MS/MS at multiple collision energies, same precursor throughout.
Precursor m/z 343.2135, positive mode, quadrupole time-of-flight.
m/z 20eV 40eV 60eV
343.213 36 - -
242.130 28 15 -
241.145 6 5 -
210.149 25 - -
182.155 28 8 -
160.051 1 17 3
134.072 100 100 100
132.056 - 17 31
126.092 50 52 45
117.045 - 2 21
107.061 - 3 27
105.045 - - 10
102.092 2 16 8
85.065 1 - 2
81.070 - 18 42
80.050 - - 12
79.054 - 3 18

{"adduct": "[M+H]+", "formula": "C19H26N4O2", "smiles": "CC(C)(C)C(=O)NC1CCC(C(=O)Nc2ccc3c[nH]nc3c2)CC1"}
